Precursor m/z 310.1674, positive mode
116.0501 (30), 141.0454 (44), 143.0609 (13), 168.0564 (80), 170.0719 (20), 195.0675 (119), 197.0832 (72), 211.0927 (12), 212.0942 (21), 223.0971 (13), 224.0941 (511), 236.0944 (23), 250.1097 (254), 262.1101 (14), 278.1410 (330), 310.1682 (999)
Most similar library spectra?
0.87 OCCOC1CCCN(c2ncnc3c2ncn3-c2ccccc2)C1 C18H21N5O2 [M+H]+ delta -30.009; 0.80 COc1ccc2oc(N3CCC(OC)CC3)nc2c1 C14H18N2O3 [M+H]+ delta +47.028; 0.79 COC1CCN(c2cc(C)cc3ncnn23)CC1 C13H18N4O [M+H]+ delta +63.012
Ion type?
[M+H]+
Formulas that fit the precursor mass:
C15H24N3O2P (-1.6 ppm), C16H24ClN3O (-2.2 ppm), C17H19N5O (+3.8 ppm), C13H25ClFN3O2 (-5.9 ppm), C14H25F2NO2S (+8.8 ppm); 20 CHNOPSFCl formulas within 10 ppm
Formula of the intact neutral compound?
C17H19N5O
Neutral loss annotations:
CH4O (methanol) to 278.1410
Give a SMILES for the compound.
COC1CCN(c2ncnc3c2ncn3-c2ccccc2)CC1
Instrument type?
Bruker timsTOF Pro 2
Energy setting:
20/40/60 eV combined
